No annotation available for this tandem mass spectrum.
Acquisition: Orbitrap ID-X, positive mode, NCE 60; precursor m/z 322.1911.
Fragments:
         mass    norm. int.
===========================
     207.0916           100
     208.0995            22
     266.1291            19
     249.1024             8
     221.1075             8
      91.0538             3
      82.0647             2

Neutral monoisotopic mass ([M+H]+): 322.1911 - 1.0073 = 321.1838 Da
Candidates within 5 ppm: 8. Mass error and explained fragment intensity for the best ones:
C10H21F2N9O +0.3 ppm, 85%
C12H24F5N3O -0.4 ppm, 85%
C20H23N3O -0.9 ppm, 97%
C12H27N5O3S +1.1 ppm, 62%
C13H20FN9 +3.9 ppm, 82%
On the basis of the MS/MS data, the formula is C20H23N3O (-0.9 ppm; 11 rings and double bonds).
The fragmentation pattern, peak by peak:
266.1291 C16H16N3O+, loss of butene (C4H8)
249.1024 C16H13N2O+, loss of C4H11N
221.1075 C15H13N2+, loss of C5H11NO
208.0995 C14H12N2+, loss of C6H12NO
207.0916 C14H11N2+, loss of C6H13NO
In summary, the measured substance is CC(C)(C)NC(=O)CCc1ccc2nc(-c3ccccc3)[nH]c2c1, of composition C20H23N3O.
